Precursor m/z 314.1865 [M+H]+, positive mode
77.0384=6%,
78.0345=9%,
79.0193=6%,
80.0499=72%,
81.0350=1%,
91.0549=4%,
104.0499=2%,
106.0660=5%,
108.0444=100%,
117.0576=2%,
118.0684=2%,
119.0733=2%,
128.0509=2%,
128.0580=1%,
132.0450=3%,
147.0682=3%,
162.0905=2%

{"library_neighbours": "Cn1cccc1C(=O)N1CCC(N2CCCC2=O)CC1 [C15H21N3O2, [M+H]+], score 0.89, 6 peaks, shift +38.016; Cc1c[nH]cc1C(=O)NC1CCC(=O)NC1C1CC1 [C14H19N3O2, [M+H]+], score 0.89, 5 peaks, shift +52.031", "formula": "C18H23N3O2", "precursor_ion": "C18H24N3O2+", "fragments": "108.0444 C6H6NO+, 80.0499 C5H6N+, 78.0345 C5H4N+", "smiles": "c1(CNC(C)c2ccnc(OC)c2)ccc(OCC2CC2)nc1", "name": "{[6-(cyclopropylmethoxy)pyridin-3-yl]methyl}[1-(2-methoxypyridin-4-yl)ethyl]amine", "instrument": "Bruker timsTOF Pro 2", "collision_energy": "60 eV", "ccs": "183.8"}
